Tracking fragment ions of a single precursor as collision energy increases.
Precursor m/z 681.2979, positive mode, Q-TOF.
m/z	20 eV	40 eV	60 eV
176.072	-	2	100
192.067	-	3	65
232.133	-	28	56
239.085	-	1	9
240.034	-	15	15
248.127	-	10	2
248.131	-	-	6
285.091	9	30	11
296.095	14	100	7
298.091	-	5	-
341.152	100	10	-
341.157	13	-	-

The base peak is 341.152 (C16H25N2O4S+) when the collision energy is low and 176.072 (C10H10NO2+) when it is high.
ADDUCT	[2M+H]+
FORMULA	C16H24N2O4S
SMILES	CN(C)S(=O)(=O)c1ccc2c(c1)CCN2CC(=O)OC(C)(C)C
